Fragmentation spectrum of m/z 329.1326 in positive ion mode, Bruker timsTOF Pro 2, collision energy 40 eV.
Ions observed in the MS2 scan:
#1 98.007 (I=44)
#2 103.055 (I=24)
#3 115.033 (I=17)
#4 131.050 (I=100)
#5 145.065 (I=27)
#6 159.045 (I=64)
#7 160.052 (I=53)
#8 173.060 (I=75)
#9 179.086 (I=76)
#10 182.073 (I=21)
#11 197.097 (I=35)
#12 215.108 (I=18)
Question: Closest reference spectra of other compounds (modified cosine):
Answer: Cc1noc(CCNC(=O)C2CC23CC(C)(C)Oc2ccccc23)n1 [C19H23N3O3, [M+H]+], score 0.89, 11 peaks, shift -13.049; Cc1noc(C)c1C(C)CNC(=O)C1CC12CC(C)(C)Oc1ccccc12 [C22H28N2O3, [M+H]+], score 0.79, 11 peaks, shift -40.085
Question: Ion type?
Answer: [M+H]+
Question: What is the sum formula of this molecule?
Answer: C18H20N2O2S
Question: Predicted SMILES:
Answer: CC1(C)CC2(CC2C(=O)NCc2nccs2)c2ccccc2O1
